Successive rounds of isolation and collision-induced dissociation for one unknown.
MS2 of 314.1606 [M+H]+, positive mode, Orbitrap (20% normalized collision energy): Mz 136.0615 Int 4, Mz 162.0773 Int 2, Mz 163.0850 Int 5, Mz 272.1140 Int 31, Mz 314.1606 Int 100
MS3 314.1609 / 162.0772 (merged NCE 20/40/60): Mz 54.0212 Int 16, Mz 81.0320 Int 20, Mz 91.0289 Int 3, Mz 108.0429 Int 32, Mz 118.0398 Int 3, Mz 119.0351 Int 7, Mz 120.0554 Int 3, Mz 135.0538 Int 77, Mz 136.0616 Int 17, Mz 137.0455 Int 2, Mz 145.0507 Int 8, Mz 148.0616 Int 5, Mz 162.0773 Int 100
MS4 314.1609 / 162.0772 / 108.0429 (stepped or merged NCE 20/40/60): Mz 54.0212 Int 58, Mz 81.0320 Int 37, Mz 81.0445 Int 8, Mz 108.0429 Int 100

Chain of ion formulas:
C16H20N5O2+, minus C9H12O2 gives C7H8N5+
{"formula": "C16H19N5O2", "name": "9-{2-[4-(propan-2-yloxy)phenoxy]ethyl}-9H-purin-6-amine", "smiles": "CC(C)Oc1ccc(OCCn2cnc3c(N)ncnc32)cc1"}
